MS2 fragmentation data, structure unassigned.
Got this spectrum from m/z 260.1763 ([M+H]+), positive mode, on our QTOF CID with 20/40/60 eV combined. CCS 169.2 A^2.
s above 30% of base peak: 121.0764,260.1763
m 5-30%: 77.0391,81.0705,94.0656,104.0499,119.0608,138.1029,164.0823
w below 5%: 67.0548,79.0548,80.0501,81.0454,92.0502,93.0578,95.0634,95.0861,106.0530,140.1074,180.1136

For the [M+H]+ case the neutral comes to 260.1763 - 1.0073 = 259.1690 Da.
Filtering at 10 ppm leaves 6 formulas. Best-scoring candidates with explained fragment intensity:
C15H21N3O +2.2 ppm, 98%
C12H22FN3O2 -2.2 ppm, 32%
C8H18FN9 +8.1 ppm, 83%
Final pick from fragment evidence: C15H21N3O, at +2.2 ppm, RDBE 7.
Assign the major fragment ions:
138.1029 C7H12N3+, loss of C8H10O
121.0764 C7H9N2+, loss of C8H13NO
119.0608 C7H7N2+, loss of C8H15NO
104.0499 C7H6N+, loss of C8H16N2O
94.0656 C6H8N+, loss of C9H14N2O
81.0705 C6H9+, loss of C9H13N3O
77.0391 C6H5+, loss of C9H17N3O
Fragment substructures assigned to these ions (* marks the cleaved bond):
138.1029 *NC1CCc2[nH]cnc2C1
121.0764 *C1CCc2[nH]cnc2C1
119.0608 *C1CCc2[nH]cnc2C1
81.0705 *C1CCC2CC12
Answer: 2-{bicyclo[3.1.0]hexan-2-yl}-N-(4,5,6,7-tetrahydro-1H-1,3-benzodiazol-5-yl)acetamide; C15H21N3O; C(C(=O)NC1CCc2[nH]cnc2C1)C1CCC2CC12
A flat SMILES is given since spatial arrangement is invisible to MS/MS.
